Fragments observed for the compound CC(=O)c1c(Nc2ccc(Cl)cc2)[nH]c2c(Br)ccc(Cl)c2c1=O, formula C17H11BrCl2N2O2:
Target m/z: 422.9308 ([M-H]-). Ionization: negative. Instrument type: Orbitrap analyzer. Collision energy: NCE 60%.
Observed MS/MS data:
dominant, >30%: 78.918, 380.919 | intermediate, 5-30%: 65.998, 147.996, 151.006, 203.921, 228.916, 300.993
